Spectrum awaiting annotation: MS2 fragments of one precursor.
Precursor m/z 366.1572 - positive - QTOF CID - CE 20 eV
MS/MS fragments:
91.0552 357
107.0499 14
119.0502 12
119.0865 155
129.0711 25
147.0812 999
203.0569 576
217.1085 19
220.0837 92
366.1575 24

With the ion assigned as [M+H]+, the free molecule has mass 366.1572 - 1.0073 = 365.1499.
Candidate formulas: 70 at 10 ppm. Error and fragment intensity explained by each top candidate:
C16H20FN5O4 0.0 ppm, 100%
C19H19N5O3 +3.1 ppm, 100%
C19H19F4N3 -4.3 ppm, 100%
C19H19N5O3 and C19H19F4N3 explain the fragments about equally well. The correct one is C19H19N5O3 (+3.1 ppm, RDBE 13).
Peak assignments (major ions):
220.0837 C9H10N5O2+, loss of C10H10O
203.0569 C9H7N4O2+, loss of C10H13NO
147.0812 C10H11O+, loss of C9H9N5O2
119.0865 C9H11+, loss of C10H9N5O3
91.0552 C7H7+, loss of C12H13N5O3; benzyl/tropylium
Here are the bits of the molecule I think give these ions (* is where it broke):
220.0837 *NC(=O)c1cnn(-c2ccc(=O)[nH]n2)c1C
203.0569 *C(=O)c1cnn(-c2ccc(=O)[nH]n2)c1C
147.0812 *Cc1ccccc1OCC=C
91.0552 *Cc1ccccc1*
Solution: 5-methyl-1-(6-oxo-1,6-dihydropyridazin-3-yl)-N-{[2-(prop-2-en-1-yloxy)phenyl]methyl}-1H-pyrazole-4-carboxamide (C19H19N5O3), SMILES C=CCOc1ccccc1CNC(=O)c1cnn(-c2ccc(=O)[nH]n2)c1C.
